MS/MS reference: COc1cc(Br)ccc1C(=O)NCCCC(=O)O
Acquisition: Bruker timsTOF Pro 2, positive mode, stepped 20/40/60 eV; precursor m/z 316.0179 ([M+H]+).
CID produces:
intense:
212.9553 [C8H6BrO2+]
moderate:
154.9500 [C6H4Br+],169.9370 [C6H3BrO+]
faint:
197.9319 [C7H3BrO2+],316.0183 [C12H15BrNO4+]
